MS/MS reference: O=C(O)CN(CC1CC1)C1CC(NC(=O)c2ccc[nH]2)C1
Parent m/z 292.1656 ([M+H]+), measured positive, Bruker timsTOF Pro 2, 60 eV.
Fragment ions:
strong (>30%): 94.0293
medium (5-30%): 66.0343 80.0500
weak (<5%): 70.0655
